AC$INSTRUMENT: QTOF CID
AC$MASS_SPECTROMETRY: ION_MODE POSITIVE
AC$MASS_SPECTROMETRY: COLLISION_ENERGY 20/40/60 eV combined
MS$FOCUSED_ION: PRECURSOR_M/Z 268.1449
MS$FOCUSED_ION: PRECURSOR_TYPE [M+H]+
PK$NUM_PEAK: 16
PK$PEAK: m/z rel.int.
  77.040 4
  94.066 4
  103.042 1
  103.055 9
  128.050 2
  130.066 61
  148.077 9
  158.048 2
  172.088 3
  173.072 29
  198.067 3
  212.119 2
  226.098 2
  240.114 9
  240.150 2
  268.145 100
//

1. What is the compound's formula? C16H17N3O
2. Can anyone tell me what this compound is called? 1-[3-(2-ethylphenyl)-1,2,4-oxadiazol-5-yl]cyclopentane-1-carbonitrile
3. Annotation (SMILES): CCc1ccccc1-c1noc(C2(C#N)CCCC2)n1
